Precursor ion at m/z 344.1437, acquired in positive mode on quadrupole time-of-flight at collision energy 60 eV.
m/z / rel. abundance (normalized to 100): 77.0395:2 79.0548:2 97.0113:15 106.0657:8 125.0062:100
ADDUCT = [M+H]+
NEUTRAL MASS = 343.1354
PRECURSOR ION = C18H22N3O2S+
FRAGMENTS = 125.0062 C6H5OS+; 106.0657 C7H8N+; 97.0113 C5H5S+
FORMULA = C18H21N3O2S
SMILES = CCc1ccnc(C(=O)N2CCN(C(=O)c3ccc(C)s3)CC2)c1
NAME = 1-(4-ethylpyridine-2-carbonyl)-4-(5-methylthiophene-2-carbonyl)piperazine
